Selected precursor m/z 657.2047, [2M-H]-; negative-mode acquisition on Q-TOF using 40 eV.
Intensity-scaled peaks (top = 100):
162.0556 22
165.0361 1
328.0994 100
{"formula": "C18H16FNO4", "precursor_ion": "C36H31F2N2O8-", "fragments": "328.0994 C18H15FNO4-, 162.0556 C9H8NO2-", "smiles": "O=C(O)CC(NC(=O)c1ccc2c(c1)CCO2)c1ccc(F)cc1", "name": "3-[(2,3-dihydro-1-benzofuran-5-yl)formamido]-3-(4-fluorophenyl)propanoic acid"}
